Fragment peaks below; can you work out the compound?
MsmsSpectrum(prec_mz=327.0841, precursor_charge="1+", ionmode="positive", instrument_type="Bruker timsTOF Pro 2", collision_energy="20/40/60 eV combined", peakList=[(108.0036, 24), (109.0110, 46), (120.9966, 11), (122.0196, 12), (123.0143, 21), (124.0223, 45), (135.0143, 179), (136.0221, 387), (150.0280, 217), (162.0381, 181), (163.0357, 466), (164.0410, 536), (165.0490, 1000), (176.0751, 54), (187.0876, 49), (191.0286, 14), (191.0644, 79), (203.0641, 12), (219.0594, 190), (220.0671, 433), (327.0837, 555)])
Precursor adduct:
[M+H]+
Exact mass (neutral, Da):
326.0759
Annotated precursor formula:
C14H19N2O3S2+
Peak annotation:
220.0671 C11H12N2OS+, 219.0594 C11H11N2OS+, 191.0644 C10H11N2S+, 176.0751 C7H14NO2S+, 165.0490 C8H9N2S+, 164.0410 C8H8N2S+, 136.0221 C7H6NS+, 135.0143 C7H5NS+
Give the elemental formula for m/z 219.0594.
C11H11N2OS+
Mass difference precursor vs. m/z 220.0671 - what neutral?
C3H7O2S
Which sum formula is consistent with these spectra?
C14H18N2O3S2
DBE:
7
Please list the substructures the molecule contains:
amide, benzene ring, thiazole
Identity:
N-(1,3-benzothiazol-2-yl)-N-methyl-2-(propane-1-sulfonyl)propanamide
Proposed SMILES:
CCCS(=O)(=O)C(C)C(=O)N(C)c1nc2ccccc2s1
